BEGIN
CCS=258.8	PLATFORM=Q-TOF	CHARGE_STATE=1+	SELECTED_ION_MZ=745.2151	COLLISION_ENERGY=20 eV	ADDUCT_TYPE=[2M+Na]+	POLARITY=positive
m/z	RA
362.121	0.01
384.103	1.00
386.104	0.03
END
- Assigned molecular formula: C19H17F2NO4
- Which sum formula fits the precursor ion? C38H34F4N2NaO8+
